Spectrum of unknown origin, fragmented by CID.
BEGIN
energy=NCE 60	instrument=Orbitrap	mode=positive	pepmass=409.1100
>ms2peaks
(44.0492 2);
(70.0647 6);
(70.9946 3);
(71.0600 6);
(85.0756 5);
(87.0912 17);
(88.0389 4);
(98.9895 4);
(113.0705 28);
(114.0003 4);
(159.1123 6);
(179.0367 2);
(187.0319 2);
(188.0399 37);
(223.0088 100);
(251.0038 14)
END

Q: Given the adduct [M+H]+, what is the neutral mass? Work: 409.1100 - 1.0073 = 408.1027 Da.
Of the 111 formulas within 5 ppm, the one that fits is C18H21ClN4O3S (+1.1 ppm, RDBE 10).
Peak-by-peak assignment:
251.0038 C11H8ClN2OS+, loss of C7H14N2O2
223.0088 C10H8ClN2S+, loss of C8H14N2O3
188.0399 C10H8N2S+, loss of C8H14ClN2O3
113.0705 C5H9N2O+, loss of C13H13ClN2O2S
87.0912 C4H11N2+, loss of C14H11ClN2O3S
Substructures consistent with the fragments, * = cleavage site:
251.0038 *C(=O)Cc1csc(Nc2cccc(Cl)c2)n1
223.0088 *Cc1csc(Nc2cccc(Cl)c2)n1
188.0399 *Cc1csc(Nc2cccc(*)c2)n1
87.0912 *N1CCN(*)CC1
Final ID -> CCOC(=O)N1CCN(C(=O)Cc2csc(Nc3cccc(Cl)c3)n2)CC1 | C18H21ClN4O3S
Isomers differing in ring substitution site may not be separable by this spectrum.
